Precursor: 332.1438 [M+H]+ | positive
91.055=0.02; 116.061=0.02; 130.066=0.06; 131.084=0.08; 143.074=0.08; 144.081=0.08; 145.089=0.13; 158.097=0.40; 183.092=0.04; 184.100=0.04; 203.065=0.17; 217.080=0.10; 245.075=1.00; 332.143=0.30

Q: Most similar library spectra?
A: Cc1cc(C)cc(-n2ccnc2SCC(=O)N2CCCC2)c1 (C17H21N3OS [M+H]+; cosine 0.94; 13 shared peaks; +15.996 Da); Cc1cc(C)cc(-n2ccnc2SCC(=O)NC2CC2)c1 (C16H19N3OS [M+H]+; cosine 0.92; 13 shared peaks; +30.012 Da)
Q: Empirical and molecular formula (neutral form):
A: C17H21N3O2S
Q: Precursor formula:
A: C17H22N3O2S+
Q: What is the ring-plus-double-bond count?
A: 9
Q: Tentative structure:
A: Cc1cc(C)cc(-n2ccnc2SCC(=O)N2CCOCC2)c1
Q: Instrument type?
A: Bruker timsTOF Pro 2
Q: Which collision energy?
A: 20/40/60 eV combined
Q: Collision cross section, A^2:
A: 182.4
